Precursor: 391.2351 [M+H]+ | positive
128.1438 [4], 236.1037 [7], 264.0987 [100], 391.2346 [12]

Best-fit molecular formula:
C20H30N4O4
Which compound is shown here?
ethyl 2-[(cyclooctylcarbamoyl)methyl]-3-oxo-2H,3H,5H,6H,7H,8H-pyrido[4,3-c]pyridazine-6-carboxylate
Which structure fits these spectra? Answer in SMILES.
n1(CC(=O)NC2CCCCCCC2)nc2c(cc1=O)CN(C(=O)OCC)CC2
MS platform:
Bruker timsTOF Pro 2
Energy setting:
20 eV
Collision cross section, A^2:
207.7
